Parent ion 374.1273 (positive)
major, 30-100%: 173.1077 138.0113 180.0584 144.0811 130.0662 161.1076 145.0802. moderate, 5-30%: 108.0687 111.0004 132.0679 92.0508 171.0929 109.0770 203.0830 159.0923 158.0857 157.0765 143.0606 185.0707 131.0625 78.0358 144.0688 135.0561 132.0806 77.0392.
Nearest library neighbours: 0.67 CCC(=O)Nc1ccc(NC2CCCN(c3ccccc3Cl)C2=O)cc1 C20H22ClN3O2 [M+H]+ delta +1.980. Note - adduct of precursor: [M+H]+. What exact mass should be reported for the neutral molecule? 373.1193. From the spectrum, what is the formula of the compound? C19H20ClN3O3. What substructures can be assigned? amide, lactam, alcohol, aniline nitrogen, benzene ring, aryl chloride. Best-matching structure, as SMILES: O=C(CO)Nc1cccc(NC2CCCN(c3ccccc3Cl)C2=O)c1. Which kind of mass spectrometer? Bruker timsTOF Pro 2. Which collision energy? 60 eV. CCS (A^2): 187.4.
